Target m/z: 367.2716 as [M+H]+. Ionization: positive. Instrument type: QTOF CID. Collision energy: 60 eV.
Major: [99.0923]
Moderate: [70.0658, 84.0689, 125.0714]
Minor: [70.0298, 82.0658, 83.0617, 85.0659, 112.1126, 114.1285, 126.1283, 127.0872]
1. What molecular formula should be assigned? C19H34N4O3
2. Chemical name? 4-[2-(3,5-dimethylpiperidin-1-yl)-2-oxoethyl]-N-[(3R)-oxan-3-yl]piperazine-1-carboxamide
3. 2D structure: C1CN(C(=O)NC2CCCOC2)CCN1CC(=O)N1CC(C)CC(C)C1
